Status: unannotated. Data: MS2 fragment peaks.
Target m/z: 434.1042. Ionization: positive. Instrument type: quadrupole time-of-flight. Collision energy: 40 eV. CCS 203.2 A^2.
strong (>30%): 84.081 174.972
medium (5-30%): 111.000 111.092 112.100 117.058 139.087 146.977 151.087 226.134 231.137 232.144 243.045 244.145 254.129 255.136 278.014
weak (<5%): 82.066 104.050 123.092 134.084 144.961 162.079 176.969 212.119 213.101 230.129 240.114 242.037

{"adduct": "[M+H]+", "formula": "C21H21Cl2N3O3", "smiles": "O=C(COc1cc(Cl)ccc1Cl)Nc1c(C(C)C)n(C)n(-c2ccccc2)c1=O", "name": "2-(2,5-dichlorophenoxy)-N-[1-methyl-3-oxo-2-phenyl-5-(propan-2-yl)-2,3-dihydro-1H-pyrazol-4-yl]acetamide"}
